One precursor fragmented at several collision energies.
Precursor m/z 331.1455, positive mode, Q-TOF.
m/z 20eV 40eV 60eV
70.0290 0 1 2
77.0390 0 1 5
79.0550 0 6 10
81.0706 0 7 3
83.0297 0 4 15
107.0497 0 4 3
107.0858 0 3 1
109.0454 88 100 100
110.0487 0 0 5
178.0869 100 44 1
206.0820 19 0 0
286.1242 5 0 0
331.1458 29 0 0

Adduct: [M+H]+
Fragments: 206.0820 C11H12NO3+; 109.0454 C7H6F+
Formula: C18H19FN2O3
Smiles: CC(C(=O)NCc1ccc(F)cc1)N1C(=O)C2CC=CCC2C1=O
